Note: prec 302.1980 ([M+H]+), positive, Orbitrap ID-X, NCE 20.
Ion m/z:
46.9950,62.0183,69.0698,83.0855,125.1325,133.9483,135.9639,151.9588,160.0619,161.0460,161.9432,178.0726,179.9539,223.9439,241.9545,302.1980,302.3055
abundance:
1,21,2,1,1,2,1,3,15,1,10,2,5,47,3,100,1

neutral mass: 301.1903
precursor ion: C16H24N5O+
fragments: 160.0619 C7H6N5+
formula: C16H23N5O
rdbe: 8
groups: amide, pyrimidine
smiles: CC1(C)CCC(CNC(=O)Cc2nc3ncccn3n2)CC1
